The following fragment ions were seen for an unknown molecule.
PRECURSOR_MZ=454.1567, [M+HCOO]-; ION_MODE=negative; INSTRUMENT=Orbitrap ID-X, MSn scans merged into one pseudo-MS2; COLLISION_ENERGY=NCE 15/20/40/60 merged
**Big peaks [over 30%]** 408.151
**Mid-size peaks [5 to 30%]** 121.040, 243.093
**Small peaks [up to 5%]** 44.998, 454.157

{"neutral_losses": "CH2O2 (formic acid from the adduct) to 408.151", "formula": "C23H21F2N3O2", "smiles": "Cc1cc(CNC(=O)c2cncc(C(=O)NCc3ccc(F)c(C)c3)c2)ccc1F"}
